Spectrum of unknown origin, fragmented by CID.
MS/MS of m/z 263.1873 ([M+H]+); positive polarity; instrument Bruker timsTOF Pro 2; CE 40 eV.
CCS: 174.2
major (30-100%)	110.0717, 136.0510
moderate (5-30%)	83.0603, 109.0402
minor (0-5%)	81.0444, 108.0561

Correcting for [M+H]+, the parent compound comes out at 263.1873 - 1.0073 = 262.1800 Da.
Note: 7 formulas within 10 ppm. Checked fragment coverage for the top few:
C14H22N4O +2.5 ppm, 100%
C12H27N2O2P -3.8 ppm, 95%
C13H27ClN2O -4.5 ppm, 62%
C7H19FN10 +8.4 ppm, 34%
C14H22N4O (+2.5 ppm, RDBE 6) gives the best fit to the product ions.
Main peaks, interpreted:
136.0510 C6H6N3O+, loss of C8H17N
110.0717 C5H8N3+, loss of C9H15NO
108.0561 C5H6N3+, loss of C9H17NO
83.0603 C4H7N2+, loss of C10H16N2O
81.0444 C4H5N2+, loss of C10H18N2O
Explained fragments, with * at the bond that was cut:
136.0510 *C(=O)Nc1cnc(C)nc1
110.0717 *Nc1cnc(C)nc1
108.0561 *Nc1cnc(C)nc1
81.0444 *c1cnc(*)nc1
Confirmed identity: 1-(cycloheptylmethyl)-3-(2-methylpyrimidin-5-yl)urea, C14H22N4O, Cc1ncc(NC(=O)NCC2CCCCCC2)cn1
